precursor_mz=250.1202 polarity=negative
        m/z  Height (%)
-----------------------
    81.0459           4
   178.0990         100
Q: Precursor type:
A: [M-H]-
Q: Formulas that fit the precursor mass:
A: C12H17N3O3 (+1.9 ppm), C10H22NO4P (-4.7 ppm), C7H18ClN7O (+5.3 ppm), C10H14FN7 (-7.9 ppm), C12H17F4N (-8.9 ppm); 9 CHNOPSFCl formulas within 10 ppm
Q: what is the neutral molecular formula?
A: C12H17N3O3
Q: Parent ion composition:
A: C12H16N3O3-
Q: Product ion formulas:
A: 178.0990 C9H12N3O-; 81.0459 C4H5N2-
Q: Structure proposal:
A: Cc1cc(C(=O)N(CCC(=O)O)CC2CC2)n[nH]1
Q: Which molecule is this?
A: 3-[N-(cyclopropylmethyl)-1-(5-methyl-1H-pyrazol-3-yl)formamido]propanoic acid
Q: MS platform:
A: Bruker timsTOF Pro 2
Q: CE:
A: 20 eV
Q: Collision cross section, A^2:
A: 161.0
